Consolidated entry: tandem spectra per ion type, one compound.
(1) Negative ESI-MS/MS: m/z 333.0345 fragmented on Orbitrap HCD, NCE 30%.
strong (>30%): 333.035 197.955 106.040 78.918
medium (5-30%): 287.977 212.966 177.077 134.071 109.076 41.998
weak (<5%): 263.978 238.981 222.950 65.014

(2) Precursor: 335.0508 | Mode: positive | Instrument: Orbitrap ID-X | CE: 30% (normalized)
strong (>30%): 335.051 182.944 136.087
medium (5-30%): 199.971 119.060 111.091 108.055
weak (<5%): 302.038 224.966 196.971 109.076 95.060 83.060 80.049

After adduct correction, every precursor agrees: 334.0418 from 333.0345 as [M-H]-; 334.0435 from 335.0508 as [M+H]+.
What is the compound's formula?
C14H15BrN4O
Formula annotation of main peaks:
from the [M+H]+ precursor, 199.971 C7H7BrNO+, 182.944 C7H4BrO+, 136.087 C7H10N3+, 111.091 C6H11N2+, 108.055 C5H6N3+
Enter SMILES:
CCn1ncc(C=NNC(=O)c2cccc(Br)c2)c1C
